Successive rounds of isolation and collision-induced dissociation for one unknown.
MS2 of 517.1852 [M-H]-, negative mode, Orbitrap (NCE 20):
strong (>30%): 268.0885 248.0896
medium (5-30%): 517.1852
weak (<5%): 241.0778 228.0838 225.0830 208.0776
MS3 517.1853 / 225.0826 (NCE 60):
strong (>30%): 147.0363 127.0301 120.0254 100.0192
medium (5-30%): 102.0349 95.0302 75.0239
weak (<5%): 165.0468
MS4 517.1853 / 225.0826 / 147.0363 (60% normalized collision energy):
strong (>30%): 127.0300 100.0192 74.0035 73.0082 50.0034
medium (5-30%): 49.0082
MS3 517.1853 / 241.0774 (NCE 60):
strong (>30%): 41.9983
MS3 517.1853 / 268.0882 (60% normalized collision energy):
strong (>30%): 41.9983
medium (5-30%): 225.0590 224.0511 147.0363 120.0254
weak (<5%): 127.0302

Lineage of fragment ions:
C26H25F4N4O3-, minus C12H15F3N2O3 gives C14H10FN2-, minus C6H6 gives C8H4FN2-
FORMULA: C26H26F4N4O3
SMILES: NC(=O)C(CC1CC1)C(CCC(F)(F)F)C(=O)NC1N=C(c2ccccc2)c2cccc(F)c2NC1=O
